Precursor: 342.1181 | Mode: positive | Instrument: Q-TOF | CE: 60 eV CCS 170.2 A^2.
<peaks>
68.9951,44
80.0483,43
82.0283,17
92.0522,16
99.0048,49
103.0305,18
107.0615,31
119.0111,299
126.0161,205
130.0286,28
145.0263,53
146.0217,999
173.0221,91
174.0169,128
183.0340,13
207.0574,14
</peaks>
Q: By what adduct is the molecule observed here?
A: [M+H]+
Q: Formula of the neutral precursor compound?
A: C14H14F3N5O2
Q: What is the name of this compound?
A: 4-[(3S,4S)-3-methoxy-4-(1H-1,2,3-triazol-4-yl)pyrrolidine-1-carbonyl]-3-(trifluoromethyl)pyridine
Q: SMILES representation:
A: C1C(OC)C(c2c[nH]nn2)CN1C(=O)c1ccncc1C(F)(F)F
